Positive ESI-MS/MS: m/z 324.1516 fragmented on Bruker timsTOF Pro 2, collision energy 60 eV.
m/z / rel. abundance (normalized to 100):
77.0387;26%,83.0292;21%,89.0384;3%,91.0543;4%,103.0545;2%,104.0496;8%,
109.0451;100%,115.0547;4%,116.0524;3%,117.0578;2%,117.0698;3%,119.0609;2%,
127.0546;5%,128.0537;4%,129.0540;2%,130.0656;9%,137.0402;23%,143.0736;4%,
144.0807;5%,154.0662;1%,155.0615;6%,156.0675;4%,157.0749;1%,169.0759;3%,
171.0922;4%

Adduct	[M+H]+
Neutral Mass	323.1434
Precursor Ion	C19H19FN3O+
Fragments	137.0402 C8H6FO+, 130.0656 C9H8N+, 109.0451 C7H6F+, 104.0496 C7H6N+, 77.0387 C6H5+
Diagnostic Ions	109.0451 = fluorobenzyl, 77.0387 = phenyl
Formula	C19H18FN3O
Rdbe	12
Groups	amide, benzene ring, pyrazole, aryl fluoride
Smiles	Cc1ccc(C(=O)NCCc2cnn(-c3ccccc3)c2)cc1F
